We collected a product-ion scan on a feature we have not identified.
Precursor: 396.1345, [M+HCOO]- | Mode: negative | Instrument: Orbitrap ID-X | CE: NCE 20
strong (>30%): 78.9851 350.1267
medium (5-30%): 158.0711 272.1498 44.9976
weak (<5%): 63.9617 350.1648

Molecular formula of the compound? C15H21N5O3S. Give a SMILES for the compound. N(C)(CC(=O)NCCn1nc(-c2ccncc2)cc1C)S(C)(=O)=O.
